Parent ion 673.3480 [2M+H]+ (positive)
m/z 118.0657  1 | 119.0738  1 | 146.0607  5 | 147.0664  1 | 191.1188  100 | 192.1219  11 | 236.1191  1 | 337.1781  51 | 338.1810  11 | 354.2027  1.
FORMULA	C18H20N6O
GROUPS	amide; aniline nitrogen; benzene ring
SMILES	CN(C)C(=O)Cc1ccc(NCc2nnnn2-c2ccccc2)cc1
INSTRUMENT	Bruker timsTOF Pro 2
COLLISION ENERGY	stepped 20/40/60 eV
CCS	254.4
